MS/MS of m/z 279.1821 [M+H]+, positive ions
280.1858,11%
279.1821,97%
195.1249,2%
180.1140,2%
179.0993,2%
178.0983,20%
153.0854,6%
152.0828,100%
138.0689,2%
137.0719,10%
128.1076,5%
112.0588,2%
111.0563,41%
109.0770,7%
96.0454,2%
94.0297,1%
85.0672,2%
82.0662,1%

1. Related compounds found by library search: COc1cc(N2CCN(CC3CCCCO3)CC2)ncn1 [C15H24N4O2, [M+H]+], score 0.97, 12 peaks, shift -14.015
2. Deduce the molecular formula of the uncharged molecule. C14H22N4O2
3. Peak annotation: 178.0983 C9H12N3O+, 152.0828 C7H10N3O+, 111.0563 C5H7N2O+
4. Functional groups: methoxy, tertiary amine, piperazine, pyrimidine
5. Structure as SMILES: N1(c2cc(OC)ncn2)CCN(CC2CCCO2)CC1
6. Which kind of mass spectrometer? Bruker timsTOF Pro 2
7. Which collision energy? stepped 20/40/60 eV
8. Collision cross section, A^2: 169.4
